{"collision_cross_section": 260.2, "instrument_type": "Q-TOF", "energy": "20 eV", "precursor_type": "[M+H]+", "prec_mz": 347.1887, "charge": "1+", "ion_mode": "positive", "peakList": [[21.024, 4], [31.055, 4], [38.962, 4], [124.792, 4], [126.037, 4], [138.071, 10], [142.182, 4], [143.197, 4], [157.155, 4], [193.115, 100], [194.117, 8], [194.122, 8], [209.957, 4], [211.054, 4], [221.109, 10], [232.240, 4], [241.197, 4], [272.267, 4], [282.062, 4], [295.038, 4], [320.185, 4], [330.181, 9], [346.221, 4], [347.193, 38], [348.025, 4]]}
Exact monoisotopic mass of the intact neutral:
346.1805
Composition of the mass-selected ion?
C18H24FN4O2+
Which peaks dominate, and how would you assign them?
193.115 C11H14FN2+; 138.071 C8H9FN+; 31.055 C2H7+
Product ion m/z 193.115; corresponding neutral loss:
C7H10N2O2
What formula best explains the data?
C18H23FN4O2
What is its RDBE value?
9
Candidate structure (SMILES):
Fc1ccccc1N1CCN(Cc2nnc(C3CCCOC3)o2)CC1
